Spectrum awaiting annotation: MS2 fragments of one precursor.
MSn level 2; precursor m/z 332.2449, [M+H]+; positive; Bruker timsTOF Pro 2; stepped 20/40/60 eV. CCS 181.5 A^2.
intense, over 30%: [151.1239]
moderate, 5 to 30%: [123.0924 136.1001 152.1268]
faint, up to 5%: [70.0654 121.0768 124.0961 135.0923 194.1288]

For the [M+H]+ case the neutral comes to 332.2449 - 1.0073 = 331.2376 Da.
Filtering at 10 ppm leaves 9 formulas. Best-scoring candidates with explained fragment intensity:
C18H29N5O +1.2 ppm, 90%
C15H30FN5O2 -2.2 ppm, 86%
C16H34N3O2P -3.7 ppm, 86%
C15H33N5OS -8.9 ppm, 86%
Preferred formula C18H29N5O -- +1.2 ppm, RDBE 7, strongest fragment support.
Fragment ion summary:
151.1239 C9H15N2+, loss of C9H15N3O
136.1001 C8H12N2+, loss of C10H18N3O
135.0923 C8H11N2+, loss of C10H19N3O
123.0924 C7H11N2+, loss of C11H19N3O
Fragment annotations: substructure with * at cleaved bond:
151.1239 *Cc1c(CC)nn(C)c1CC
136.1001 *c1c(CC)nn(C)c1CC
135.0923 *c1c(CC)nn(C)c1CC
Final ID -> CCc1nn(C)c(CC)c1CNC1CCCOC1c1nccn1C | C18H29N5O
